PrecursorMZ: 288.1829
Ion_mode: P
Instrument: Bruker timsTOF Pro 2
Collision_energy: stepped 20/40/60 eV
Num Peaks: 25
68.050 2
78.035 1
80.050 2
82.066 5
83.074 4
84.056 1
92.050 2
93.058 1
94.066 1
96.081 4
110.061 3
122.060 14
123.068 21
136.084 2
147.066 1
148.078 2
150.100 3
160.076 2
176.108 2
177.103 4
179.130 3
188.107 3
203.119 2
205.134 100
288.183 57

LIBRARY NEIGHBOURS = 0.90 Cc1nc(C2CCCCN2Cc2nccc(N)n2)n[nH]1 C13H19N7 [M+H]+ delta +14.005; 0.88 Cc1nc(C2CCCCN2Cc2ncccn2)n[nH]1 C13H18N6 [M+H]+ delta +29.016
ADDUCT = [M+H]+
FORMULA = C15H21N5O
PRECURSOR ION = C15H22N5O+
FRAGMENTS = 205.134 C12H17N2O+; 188.107 C12H14NO+; 177.103 C10H13N2O+; 123.068 C5H7N4+; 122.060 C7H8NO+; 96.081 C6H10N+; 83.074 C5H9N+; 82.066 C5H8N+
SMILES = C(c1cc(OC)ccn1)N1CCCCC1c1n[nH]c(C)n1
